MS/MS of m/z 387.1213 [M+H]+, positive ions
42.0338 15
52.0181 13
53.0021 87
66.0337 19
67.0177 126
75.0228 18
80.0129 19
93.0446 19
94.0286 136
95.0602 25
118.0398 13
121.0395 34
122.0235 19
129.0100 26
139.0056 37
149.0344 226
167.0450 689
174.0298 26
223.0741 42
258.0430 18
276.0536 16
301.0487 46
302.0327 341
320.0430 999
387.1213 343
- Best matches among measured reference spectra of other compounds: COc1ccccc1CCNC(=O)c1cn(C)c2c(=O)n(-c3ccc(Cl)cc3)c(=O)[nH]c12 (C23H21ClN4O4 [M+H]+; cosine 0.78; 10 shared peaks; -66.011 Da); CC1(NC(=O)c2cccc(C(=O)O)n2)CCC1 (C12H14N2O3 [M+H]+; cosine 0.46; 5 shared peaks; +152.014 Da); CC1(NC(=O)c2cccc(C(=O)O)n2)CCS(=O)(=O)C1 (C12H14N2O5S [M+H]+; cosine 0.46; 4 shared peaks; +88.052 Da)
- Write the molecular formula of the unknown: C19H19ClN4O3
- Note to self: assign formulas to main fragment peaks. 302.0327 C14H9ClN3O3+, 301.0487 C14H10ClN4O2+, 149.0344 C7H5N2O2+, 67.0177 C4H3O+, 53.0021 C3HO+
- functional_groups: amide, benzene ring, pyrimidine, aryl chloride
- Structure, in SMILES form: c1cc(Cl)ccc1-n1c(=O)[nH]c2c(C(=O)NC3CCCC3)cn(C)c2c1=O
- Instrument: Orbitrap ID-X, MSn scans merged into one pseudo-MS2
- Collision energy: stepped or merged NCE 20/30/40/60
